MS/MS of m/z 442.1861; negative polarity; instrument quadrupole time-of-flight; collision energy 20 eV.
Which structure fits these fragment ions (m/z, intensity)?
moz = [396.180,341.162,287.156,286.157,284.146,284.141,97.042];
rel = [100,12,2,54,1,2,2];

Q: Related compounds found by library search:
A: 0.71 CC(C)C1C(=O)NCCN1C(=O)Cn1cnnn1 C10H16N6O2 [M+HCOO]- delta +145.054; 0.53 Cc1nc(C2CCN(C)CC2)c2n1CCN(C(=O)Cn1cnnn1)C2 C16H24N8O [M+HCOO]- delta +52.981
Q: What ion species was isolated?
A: [M+HCOO]-
Q: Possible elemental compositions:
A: C23H27NO5 (-2.6 ppm), C15H29ClFN5O4 (-3.3 ppm), C14H29F2N7S2 (-3.8 ppm), C19H23N7O3 (+4.2 ppm), C15H27F3N5O2P (+6.2 ppm); 74 CHNOPSFCl formulas within 10 ppm
Q: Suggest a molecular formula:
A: C19H23N7O3
Q: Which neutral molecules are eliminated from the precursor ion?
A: CH2O2 (formic acid from the adduct) to 396.180
Q: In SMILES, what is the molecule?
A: O=C(Cn1cnnn1)N1CCN(C(=O)c2ccc(CN3CCCC3=O)cc2)CC1
